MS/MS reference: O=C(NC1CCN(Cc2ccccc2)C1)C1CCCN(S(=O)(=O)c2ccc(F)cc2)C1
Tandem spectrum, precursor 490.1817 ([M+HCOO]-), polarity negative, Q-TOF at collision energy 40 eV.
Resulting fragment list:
- faint (≤ 5 %): 95.0297 [C6H4F-], 174.0025 [C6H5FNO2S-]
- moderate (5–30 %): 242.0645, 257.1664 [C16H21N2O-]
- intense (> 30 %): 158.9924 [C6H4FO2S-], 444.1782 [C23H27FN3O3S-]
CCS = 215.4
